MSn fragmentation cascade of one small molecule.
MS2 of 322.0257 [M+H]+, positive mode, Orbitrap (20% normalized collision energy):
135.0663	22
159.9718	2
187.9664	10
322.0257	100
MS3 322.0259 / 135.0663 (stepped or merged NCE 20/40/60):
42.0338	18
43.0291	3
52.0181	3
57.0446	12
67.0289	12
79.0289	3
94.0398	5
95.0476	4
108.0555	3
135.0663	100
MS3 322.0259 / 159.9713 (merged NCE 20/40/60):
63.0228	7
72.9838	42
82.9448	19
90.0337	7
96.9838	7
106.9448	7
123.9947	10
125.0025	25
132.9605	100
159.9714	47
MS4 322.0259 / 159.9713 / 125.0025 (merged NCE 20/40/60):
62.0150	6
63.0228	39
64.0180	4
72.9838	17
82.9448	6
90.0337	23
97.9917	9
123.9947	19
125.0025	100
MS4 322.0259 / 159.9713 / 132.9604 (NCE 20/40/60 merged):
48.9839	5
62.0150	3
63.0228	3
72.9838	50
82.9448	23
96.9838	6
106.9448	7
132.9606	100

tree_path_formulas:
C13H10Cl2N5O+, minus C7H3Cl2NO gives C6H7N4+
C13H10Cl2N5O+, minus C7H6N4O gives C6H4Cl2N+, minus Cl gives C6H4ClN+
C13H10Cl2N5O+, minus C7H6N4O gives C6H4Cl2N+, minus CHN gives C5H3Cl2+
FORMULA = C13H9Cl2N5O
SMILES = Cc1nnc2ccc(C(=O)Nc3cccc(Cl)c3Cl)nn12
